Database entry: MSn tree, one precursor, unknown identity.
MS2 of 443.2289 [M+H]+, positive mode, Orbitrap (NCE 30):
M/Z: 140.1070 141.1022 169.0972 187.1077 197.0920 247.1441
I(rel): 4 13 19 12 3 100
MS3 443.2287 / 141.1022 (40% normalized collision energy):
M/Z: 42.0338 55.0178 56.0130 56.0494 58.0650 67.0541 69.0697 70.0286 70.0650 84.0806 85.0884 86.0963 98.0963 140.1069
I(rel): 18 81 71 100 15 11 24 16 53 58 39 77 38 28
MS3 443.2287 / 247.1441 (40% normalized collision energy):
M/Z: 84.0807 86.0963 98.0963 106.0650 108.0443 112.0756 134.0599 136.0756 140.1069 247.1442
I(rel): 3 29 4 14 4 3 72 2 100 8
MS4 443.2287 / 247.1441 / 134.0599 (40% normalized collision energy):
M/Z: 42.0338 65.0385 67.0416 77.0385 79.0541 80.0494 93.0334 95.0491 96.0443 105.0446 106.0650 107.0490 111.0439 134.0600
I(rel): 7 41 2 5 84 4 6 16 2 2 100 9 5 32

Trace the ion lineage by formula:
C23H31N4O5+, minus C16H18N2O4 gives C7H13N2O+
C23H31N4O5+, minus C9H12N2O3 gives C14H19N2O2+, minus C6H11NO gives C8H8NO+
Question: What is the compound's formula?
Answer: C23H30N4O5
Question: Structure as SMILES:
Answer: CCC1(CC)NC(=O)N(CC(=O)N2CC(C(=O)N3CCCCC3)Oc3ccccc32)C1=O
